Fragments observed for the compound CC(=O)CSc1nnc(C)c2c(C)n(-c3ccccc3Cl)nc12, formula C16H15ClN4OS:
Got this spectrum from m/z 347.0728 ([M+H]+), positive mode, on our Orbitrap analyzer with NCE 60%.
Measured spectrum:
43.0178 27
152.0260 19
176.0276 19
177.0355 20
218.0481 22
242.0480 48
255.0699 37
259.0746 70
271.0747 46
272.0826 100
290.0392 20
305.0626 37
